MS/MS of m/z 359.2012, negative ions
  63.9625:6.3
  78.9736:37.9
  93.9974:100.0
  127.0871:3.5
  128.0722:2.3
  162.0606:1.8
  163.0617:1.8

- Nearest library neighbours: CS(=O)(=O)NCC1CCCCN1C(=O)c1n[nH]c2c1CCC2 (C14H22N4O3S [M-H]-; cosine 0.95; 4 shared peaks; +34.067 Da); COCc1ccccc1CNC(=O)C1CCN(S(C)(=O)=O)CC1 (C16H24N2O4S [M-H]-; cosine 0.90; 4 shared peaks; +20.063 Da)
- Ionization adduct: [M-H]-
- Formula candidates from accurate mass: C17H32N2O4S (+0.5 ppm), C19H30F2O4 (-7.6 ppm), C20H34ClFS (+8.6 ppm), C20H28N2O4 (+9.9 ppm); 37 CHNOPSFCl formulas within 10 ppm
- Composition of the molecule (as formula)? C17H32N2O4S
- Deduce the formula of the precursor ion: C17H31N2O4S-
- Which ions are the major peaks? 127.0871 C6H11N2O-; 93.9974 CH4NO2S-; 78.9736 HNO2S-; 63.9625 O2S-
- Translate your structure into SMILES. CC1CC(C)(C)CC(CO)(NC(=O)C2CCN(S(C)(=O)=O)CC2)C1
- Instrument: Bruker timsTOF Pro 2
- CE: 60 eV
- Collision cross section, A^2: 185.7
